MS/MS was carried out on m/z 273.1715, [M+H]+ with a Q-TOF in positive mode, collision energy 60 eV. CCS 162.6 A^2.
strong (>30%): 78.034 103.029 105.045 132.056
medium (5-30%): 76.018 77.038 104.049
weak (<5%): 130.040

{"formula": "C15H20N4O", "smiles": "O=C(Cn1ncc2cccnc21)N1CCCCCCC1"}
